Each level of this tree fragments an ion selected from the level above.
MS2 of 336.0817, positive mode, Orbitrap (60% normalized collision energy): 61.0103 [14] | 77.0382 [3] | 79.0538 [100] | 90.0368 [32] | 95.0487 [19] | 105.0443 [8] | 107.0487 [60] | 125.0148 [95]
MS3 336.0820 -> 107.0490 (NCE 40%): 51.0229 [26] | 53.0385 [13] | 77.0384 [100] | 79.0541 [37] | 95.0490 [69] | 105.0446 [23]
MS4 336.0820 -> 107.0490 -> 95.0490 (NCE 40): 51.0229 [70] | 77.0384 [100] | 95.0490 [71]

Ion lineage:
C17H19ClNO2S+ -(C10H12ClNOS)-> C7H7O+ -(C)-> C6H7O+
{"adduct": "[M+H]+", "formula": "C17H18ClNO2S", "smiles": "c1ccc(C2CCN(C(=O)Cc3ccccc3Cl)CCS2)o1"}
